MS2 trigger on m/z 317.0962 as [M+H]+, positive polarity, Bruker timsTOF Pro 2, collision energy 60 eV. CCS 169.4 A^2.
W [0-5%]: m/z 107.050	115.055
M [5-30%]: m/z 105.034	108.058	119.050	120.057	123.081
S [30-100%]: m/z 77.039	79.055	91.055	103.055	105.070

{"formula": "C16H16N2O3S", "fragments": "105.070 C8H9+, 91.055 C7H7+, 77.039 C6H5+", "smiles": "COc1cc(C)c(C)cc1S(=O)(=O)n1cnc2ccccc21", "name": "1-(2-methoxy-4,5-dimethylbenzenesulfonyl)-1H-1,3-benzodiazole"}
